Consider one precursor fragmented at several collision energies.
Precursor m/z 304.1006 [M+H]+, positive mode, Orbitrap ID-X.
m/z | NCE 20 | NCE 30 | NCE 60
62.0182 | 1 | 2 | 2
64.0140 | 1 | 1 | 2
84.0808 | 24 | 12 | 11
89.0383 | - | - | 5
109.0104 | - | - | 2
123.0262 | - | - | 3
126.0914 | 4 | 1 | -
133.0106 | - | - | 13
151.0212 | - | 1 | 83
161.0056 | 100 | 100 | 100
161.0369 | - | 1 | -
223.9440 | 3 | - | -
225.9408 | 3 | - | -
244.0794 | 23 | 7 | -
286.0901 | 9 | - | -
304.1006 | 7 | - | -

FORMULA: C16H17NO3S
SMILES: O=C(O)CC1CCCCN1C(=O)c1cccc2ccsc12
